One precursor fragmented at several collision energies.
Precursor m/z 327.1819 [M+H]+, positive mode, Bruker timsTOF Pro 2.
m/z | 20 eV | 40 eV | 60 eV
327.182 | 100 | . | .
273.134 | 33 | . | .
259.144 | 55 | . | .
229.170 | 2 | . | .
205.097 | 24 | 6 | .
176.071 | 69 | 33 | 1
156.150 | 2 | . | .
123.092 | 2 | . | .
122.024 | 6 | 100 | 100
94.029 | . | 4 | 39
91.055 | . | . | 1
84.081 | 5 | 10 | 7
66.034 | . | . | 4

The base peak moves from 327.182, C18H23N4O2+, at the lowest energy to 122.024, C6H4NO2+, at the highest.
{"fragments": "273.134 C14H17N4O2+, 259.144 C15H19N2O2+, 205.097 C11H13N2O2+, 176.071 C10H10NO2+, 122.024 C6H4NO2+, 94.029 C5H4NO+", "formula": "C18H22N4O2", "smiles": "C1CC1COc1ccc(C(=O)N2CCCC(n3ccnc3)C2)cn1"}
